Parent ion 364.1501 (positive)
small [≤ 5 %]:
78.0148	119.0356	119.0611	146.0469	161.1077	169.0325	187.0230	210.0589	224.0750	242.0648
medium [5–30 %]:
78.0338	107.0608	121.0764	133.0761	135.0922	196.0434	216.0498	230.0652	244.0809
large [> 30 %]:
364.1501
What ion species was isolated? [M+H]+. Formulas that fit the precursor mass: C16H16F3N7 (+2.5 ppm), C12H22ClF4N5O (-5.7 ppm), C13H22F5N3OS (+6.7 ppm); 84 CHNOPSFCl formulas within 10 ppm. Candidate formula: C16H16F3N7. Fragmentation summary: 244.0809 C9H9F3N5+; 216.0498 C7H5F3N5+; 196.0434 C7H4F2N5+; 135.0922 C8H11N2+; 133.0761 C8H9N2+; 121.0764 C7H9N2+; 107.0608 C6H7N2+; 78.0338 C5H4N+. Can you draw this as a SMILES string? FC(F)(F)c1nc(N2CCCN(c3ccccn3)CC2)c2nc[nH]c2n1. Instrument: Bruker timsTOF Pro 2. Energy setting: stepped 20/40/60 eV. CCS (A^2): 169.8.
